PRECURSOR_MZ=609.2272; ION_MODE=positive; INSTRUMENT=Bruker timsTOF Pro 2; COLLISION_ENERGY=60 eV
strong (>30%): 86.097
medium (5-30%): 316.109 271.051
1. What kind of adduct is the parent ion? [2M+Na]+
2. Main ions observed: 316.109 C14H19N3NaO2S+, 271.051 C12H12N2NaO2S+, 86.097 C5H12N+
3. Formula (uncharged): C14H19N3O2S
4. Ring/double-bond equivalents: 7
5. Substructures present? amide; methoxy; tertiary amine; benzene ring; thiazole
6. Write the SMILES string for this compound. COc1ccc2nc(NC(=O)C(C)(C)N(C)C)sc2c1
7. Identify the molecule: 2-(dimethylamino)-N-(6-methoxy-1,3-benzothiazol-2-yl)-2-methylpropanamide
